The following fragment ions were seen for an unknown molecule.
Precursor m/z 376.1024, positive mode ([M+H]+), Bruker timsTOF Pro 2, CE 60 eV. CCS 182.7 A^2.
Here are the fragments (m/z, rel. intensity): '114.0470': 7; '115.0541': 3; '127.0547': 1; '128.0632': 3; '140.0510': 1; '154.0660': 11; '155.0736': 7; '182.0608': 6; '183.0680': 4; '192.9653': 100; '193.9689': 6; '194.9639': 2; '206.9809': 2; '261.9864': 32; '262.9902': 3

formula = C18H22BrN3O
smiles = CNCC1CCN(C(=O)c2ccc(-c3ccccc3Br)n2C)C1
